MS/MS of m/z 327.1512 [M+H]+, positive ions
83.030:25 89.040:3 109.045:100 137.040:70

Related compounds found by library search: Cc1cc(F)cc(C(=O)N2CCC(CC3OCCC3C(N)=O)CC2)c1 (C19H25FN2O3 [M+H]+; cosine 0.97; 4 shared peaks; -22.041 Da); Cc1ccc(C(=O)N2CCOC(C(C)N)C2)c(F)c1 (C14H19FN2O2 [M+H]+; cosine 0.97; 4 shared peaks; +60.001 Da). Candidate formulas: C19H19FN2O2 (+2.7 ppm), C11H24ClFN6S (-5.1 ppm), C14H20ClFN6 (+5.3 ppm), C14H22N4O3S (+8.2 ppm); 45 CHNOPSFCl formulas within 10 ppm. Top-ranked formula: C19H19FN2O2. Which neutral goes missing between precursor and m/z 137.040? C11H14N2O. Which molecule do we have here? 1-(2-fluoro-5-methylbenzoyl)-3-phenylpyrrolidine-3-carboxamide. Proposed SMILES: NC(=O)C1(c2ccccc2)CCN(C(=O)c2cc(C)ccc2F)C1. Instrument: Bruker timsTOF Pro 2. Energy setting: 60 eV. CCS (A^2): 248.3.
